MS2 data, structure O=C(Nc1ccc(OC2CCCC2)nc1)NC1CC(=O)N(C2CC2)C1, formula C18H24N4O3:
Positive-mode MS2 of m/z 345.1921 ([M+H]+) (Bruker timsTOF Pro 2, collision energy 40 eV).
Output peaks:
> 30 %:
124.0762 [C7H10NO+], 96.0815 [C6H10N+], 137.0352 [C6H5N2O2+]
5–30 %:
154.0620 [C6H8N3O2+], 111.0558 [C5H7N2O+], 178.0619 [C8H8N3O2+]
≤ 5 %:
82.0661 [C5H8N+], 68.0503 [C4H6N+], 119.0244 [C6H3N2O+]
